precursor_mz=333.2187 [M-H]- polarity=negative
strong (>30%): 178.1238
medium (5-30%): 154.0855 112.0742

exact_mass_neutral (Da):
334.2256
Formula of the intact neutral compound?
C19H30N2O3
Label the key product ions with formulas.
154.0855 C8H12NO2-; 112.0742 C6H10NO-
Identify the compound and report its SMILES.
O=C(CCNC(=O)C12CC3CC(CC(C3)C1)C2)NCC1CCOC1
Instrument:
Bruker timsTOF Pro 2
Collision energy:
60 eV
Collision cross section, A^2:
187.8
